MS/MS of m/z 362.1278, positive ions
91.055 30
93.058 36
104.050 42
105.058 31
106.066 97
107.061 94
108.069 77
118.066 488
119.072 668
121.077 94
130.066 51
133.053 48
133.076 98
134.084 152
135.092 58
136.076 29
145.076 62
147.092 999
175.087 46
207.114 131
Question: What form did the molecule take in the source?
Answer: [M+H]+
Question: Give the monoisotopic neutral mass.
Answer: 361.1193
Question: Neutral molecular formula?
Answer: C18H20ClN3O3
Question: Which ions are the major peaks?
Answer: 147.092 C9H11N2+; 134.084 C8H10N2+; 118.066 C8H8N+
Question: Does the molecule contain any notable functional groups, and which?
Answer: amide, methoxy, aniline nitrogen, benzene ring, aryl chloride
Question: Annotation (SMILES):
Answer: COCC(=O)Nc1ccc(NC(C)C(=O)Nc2ccccc2Cl)cc1
Question: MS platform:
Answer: Bruker timsTOF Pro 2
Question: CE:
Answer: 60 eV
Question: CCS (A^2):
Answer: 195.6
